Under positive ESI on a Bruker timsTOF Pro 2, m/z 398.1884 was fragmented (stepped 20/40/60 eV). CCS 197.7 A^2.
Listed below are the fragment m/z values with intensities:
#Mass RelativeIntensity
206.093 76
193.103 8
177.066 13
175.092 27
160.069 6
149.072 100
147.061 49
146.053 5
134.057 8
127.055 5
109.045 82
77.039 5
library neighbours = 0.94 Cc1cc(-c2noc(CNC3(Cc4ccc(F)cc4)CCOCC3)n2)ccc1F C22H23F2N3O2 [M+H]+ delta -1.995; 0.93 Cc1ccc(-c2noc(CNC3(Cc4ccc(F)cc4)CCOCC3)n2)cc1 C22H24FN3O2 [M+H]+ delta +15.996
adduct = [M+H]+
formula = C22H24FN3O3
fragments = 206.093 C10H12N3O2+; 193.103 C12H14FO+; 177.066 C9H9N2O2+; 175.092 C12H12F+; 160.069 C11H9F+; 147.061 C10H8F+; 109.045 C7H6F+; 77.039 C6H5+
groups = methoxy; secondary amine; benzene ring; aryl fluoride
smiles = COc1ccc(-c2noc(CNC3(Cc4ccc(F)cc4)CCOCC3)n2)cc1
name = 4-[(4-fluorophenyl)methyl]-N-{[3-(4-methoxyphenyl)-1,2,4-oxadiazol-5-yl]methyl}oxan-4-amine
